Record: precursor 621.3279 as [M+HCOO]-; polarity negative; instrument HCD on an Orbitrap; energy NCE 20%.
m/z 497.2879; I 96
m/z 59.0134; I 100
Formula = C32H48O9
